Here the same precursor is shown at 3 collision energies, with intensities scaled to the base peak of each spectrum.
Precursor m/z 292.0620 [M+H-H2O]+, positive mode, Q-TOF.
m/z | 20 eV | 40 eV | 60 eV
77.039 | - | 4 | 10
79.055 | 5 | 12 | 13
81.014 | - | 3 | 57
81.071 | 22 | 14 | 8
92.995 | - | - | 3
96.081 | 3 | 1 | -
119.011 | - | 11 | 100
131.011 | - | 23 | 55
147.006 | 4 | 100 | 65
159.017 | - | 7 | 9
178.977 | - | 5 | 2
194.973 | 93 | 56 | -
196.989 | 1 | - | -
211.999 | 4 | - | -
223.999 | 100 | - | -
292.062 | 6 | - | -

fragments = 223.999 C7H5F3NO2S+, 194.973 C6H2F3O2S+, 131.011 C6H2F3+, 81.071 C6H9+
formula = C12H14F3NO3S
smiles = O=S(=O)(NCC1CCCC1O)c1c(F)cc(F)cc1F
name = 2,4,6-trifluoro-N-{[(1R,2S)-2-hydroxycyclopentyl]methyl}benzene-1-sulfonamide
